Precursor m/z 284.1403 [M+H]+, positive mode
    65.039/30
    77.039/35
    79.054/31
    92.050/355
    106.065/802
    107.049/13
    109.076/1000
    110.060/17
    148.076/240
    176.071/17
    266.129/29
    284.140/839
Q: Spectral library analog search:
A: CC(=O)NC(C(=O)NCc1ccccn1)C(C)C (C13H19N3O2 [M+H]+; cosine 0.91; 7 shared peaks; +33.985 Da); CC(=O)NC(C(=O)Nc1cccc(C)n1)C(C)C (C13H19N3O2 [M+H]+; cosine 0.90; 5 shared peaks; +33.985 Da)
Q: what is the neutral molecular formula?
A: C16H17N3O2
Q: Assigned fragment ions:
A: 109.076 C6H9N2+; 106.065 C7H8N+; 92.050 C6H6N+
Q: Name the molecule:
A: 2-(4-acetamidophenyl)-N-(4-methylpyridin-2-yl)acetamide
Q: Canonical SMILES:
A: CC(=O)Nc1ccc(CC(=O)Nc2cc(C)ccn2)cc1
Q: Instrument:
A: Bruker timsTOF Pro 2
Q: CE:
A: 20/40/60 eV combined
Q: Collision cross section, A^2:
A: 167.1
